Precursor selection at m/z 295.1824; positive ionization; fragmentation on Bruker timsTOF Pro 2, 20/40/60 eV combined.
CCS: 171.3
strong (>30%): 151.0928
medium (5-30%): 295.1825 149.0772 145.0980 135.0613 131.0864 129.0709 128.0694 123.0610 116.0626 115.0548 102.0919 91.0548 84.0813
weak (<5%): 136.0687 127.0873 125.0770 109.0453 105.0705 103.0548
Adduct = [M+H]+
Candidate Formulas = C13H24F2N2O3 (-1.3 ppm), C16H23FN2O2 (+2.6 ppm), C11H24ClFN6 (+5.5 ppm), C19H22N2O (+6.5 ppm), C11H21F3N6 (-9.7 ppm); 14 CHNOPSFCl formulas within 10 ppm
Formula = C16H23FN2O2
Smiles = Cc1cc(C(C)NC(=O)N2CCCC(O)C2)cc(C)c1F
